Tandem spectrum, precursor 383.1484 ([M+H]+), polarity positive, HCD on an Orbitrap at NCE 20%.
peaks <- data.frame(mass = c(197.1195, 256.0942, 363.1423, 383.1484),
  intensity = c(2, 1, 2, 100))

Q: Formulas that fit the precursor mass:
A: C9H25Cl2FN8O3 (+0.1 ppm), C18H18F4N4O (-1.4 ppm), C11H15F5N10 (+2.6 ppm), C12H24Cl2N8O2 (+3.1 ppm); 59 CHNOPSFCl formulas within 5 ppm
Q: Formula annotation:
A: C18H18F4N4O
Q: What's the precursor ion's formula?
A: C18H19F4N4O+
Q: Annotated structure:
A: Cc1ncnc(N2CCN(C(=O)Cc3cccc(C(F)(F)F)c3)CC2)c1F
Q: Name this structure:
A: 1-[4-(5-fluoro-6-methylpyrimidin-4-yl)piperazin-1-yl]-2-[3-(trifluoromethyl)phenyl]ethan-1-one
